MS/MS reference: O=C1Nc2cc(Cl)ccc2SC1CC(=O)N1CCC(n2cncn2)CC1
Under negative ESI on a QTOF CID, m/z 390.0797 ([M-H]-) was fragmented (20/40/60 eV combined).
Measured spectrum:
> [68.0247, 0.03]
> [156.9758, 0.02]
> [157.9834, 0.19]
> [167.9681, 0.48]
> [193.9833, 0.18]
> [221.9786, 0.02]
> [237.9735, 0.03]
> [344.0741, 0.05]
> [390.0803, 1.00]
Collision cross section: 184.7
